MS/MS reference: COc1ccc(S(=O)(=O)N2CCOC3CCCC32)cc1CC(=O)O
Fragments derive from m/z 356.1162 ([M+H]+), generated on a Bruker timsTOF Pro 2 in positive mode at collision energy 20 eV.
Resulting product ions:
+++ (> 30 %)	356.117,229.018
++ (5–30 %)	290.070,272.059,213.023,142.087,127.099,126.092,110.097
+ (≤ 5 %)	310.112,231.015,165.055,121.065
Collision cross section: 174.9
